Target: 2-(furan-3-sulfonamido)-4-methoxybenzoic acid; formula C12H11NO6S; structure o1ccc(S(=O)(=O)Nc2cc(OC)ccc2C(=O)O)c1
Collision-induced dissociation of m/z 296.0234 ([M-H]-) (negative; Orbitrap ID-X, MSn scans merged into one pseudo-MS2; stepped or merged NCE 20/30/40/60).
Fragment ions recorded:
# > 30 %
144.0454 173.0479 252.0331 [C11H10NO4S-] 296.0225 [C12H10NO6S-]
# 5–30 %
63.9621 [O2S-] 116.0506 121.0532 [C7H7NO-] 135.0325 [C7H5NO2-] 145.0532 150.0558 [C8H8NO2-] 208.0070 [C9H6NO3S-]
# ≤ 5 %
100.9699 [C3HO2S-]
